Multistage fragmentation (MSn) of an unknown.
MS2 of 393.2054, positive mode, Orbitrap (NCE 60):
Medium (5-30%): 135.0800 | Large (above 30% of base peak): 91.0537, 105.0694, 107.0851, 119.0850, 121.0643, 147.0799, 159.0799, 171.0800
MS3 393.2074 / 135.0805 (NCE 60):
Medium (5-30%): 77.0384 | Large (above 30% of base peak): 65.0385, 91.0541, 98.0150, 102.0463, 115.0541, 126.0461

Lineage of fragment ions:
C22H30FO5+, minus C13H19FO4 gives C9H11O+
How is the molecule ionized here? [M+H]+. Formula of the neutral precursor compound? C22H29FO5. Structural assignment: C12(C)C=CC(=O)C=C1CCC1C3CC(C)C(O)(C(=O)CO)C3(C)CC(O)C12F.
